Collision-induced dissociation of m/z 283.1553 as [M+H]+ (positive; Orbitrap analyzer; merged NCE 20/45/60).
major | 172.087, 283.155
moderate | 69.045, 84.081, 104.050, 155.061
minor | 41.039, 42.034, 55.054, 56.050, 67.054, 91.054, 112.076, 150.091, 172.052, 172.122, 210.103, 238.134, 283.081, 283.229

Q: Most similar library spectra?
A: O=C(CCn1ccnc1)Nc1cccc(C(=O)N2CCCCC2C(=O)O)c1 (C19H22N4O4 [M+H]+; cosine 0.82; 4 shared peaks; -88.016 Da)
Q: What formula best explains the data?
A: C16H18N4O
Q: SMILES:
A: O=C1NCCCCC1Nc1ccnc(-c2ccccc2)n1
